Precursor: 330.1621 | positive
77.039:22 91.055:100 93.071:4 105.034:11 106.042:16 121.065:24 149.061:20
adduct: [M+H]+
neutral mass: 329.1540
formula: C18H20FN3O2
diagnostic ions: 105.034 = benzoyl
groups: amide; methoxy; benzene ring; pyridine; piperazine; aryl fluoride
smiles: COc1cc(C(=O)N2CCN(c3ncccc3F)CC2)ccc1C
name: 1-(3-fluoropyridin-2-yl)-4-(3-methoxy-4-methylbenzoyl)piperazine
instrument: Bruker timsTOF Pro 2
collision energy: 60 eV
ccs: 174.2
